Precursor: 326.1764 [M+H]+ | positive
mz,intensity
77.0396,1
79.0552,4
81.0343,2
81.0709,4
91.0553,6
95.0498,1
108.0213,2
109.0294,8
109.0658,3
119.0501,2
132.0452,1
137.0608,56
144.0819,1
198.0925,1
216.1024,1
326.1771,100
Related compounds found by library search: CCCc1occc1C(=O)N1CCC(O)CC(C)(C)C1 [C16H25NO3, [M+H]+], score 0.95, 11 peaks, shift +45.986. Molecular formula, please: C20H23NO3. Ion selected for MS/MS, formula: C20H24NO3+. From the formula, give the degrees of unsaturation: 10. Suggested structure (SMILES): CCCc1occc1C(=O)N1CC2(CCOCC2)c2ccccc21. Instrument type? Bruker timsTOF Pro 2. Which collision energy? 20/40/60 eV combined.
